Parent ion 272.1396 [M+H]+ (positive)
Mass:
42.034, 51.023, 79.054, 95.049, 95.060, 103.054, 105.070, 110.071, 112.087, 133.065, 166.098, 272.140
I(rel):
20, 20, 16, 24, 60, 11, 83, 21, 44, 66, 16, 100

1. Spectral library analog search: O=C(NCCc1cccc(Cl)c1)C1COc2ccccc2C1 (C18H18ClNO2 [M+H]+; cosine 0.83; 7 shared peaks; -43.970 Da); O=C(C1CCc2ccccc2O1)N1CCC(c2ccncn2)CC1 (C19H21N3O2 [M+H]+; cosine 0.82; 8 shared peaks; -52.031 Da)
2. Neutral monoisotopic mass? 271.1321
3. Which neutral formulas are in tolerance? C7H19ClFN7O (-0.1 ppm), C15H17N3O2 (+0.9 ppm), C8H17N9S (-1.6 ppm); 9 CHNOPSFCl formulas within 5 ppm
4. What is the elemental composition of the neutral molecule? C15H17N3O2
5. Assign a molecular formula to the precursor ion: C15H18N3O2+
6. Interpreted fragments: 133.065 C9H9O+; 112.087 C5H10N3+; 110.071 C5H8N3+; 105.070 C8H9+; 95.060 C5H7N2+; 95.049 C6H7O+; 51.023 C4H3+; 42.034 C2H4N+
7. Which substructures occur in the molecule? amide, benzene ring, pyrazole
8. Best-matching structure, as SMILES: Cc1n[nH]c(C)c1NC(=O)C1COc2ccccc2C1
9. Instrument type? Orbitrap ID-X, MSn scans merged into one pseudo-MS2
10. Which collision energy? NCE 20/30/40/45/60 merged
